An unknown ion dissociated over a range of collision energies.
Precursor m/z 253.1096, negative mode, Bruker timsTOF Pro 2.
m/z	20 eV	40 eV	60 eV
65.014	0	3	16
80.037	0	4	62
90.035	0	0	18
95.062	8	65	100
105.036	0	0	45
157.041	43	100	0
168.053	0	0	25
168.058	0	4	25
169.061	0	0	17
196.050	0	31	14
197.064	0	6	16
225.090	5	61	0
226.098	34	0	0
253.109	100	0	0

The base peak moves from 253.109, C14H13N4O-, at the lowest energy to 95.062, C5H7N2-, at the highest.
Adduct	[M-H]-
Fragments	226.098 C13H12N3O-; 196.050 C11H6N3O-; 157.041 C9H5N2O-; 95.062 C5H7N2-; 90.035 C6H4N-; 80.037 C4H4N2-; 65.014 C3HN2-
Formula	C14H14N4O
Smiles	CCc1cc(C(=O)Nc2ccc(CC#N)cc2)[nH]n1
